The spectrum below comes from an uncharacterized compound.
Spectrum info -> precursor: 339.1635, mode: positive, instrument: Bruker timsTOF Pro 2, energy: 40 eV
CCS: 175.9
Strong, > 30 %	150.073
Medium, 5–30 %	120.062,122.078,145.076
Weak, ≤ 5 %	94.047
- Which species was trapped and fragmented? [M+H]+
- Monoisotopic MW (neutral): 338.1554
- Molecular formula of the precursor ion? C16H21F2N4O2+
- What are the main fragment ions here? 150.073 C6H10F2NO+; 145.076 C9H9N2+; 122.078 C5H10F2N+; 120.062 C5H8F2N+; 94.047 C3H6F2N+
- Give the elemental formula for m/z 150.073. C6H10F2NO+
- Name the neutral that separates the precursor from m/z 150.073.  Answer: C10H11N3O
- Write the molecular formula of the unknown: C16H20F2N4O2
- Hydrogen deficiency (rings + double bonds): 8
- Groups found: amide, tertiary amine, pyridine, morpholine, imidazole
- Structure, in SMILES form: Cc1cccn2cc(CNC(=O)C3COCCN3CC(F)F)nc12
